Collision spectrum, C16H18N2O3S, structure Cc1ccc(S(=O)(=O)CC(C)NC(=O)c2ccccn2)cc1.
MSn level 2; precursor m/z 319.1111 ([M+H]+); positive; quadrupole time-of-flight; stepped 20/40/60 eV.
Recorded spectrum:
|| mz || intensity ||
|| 319.112 || 88 ||
|| 301.101 || 6 ||
|| 259.054 || 3 ||
|| 197.064 || 31 ||
|| 163.087 || 30 ||
|| 155.017 || 54 ||
|| 139.022 || 10 ||
|| 123.056 || 7 ||
|| 106.029 || 15 ||
|| 105.045 || 68 ||
|| 91.055 || 100 ||
|| 78.034 || 73 ||
|| 65.039 || 4 ||
Collision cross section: 174.2
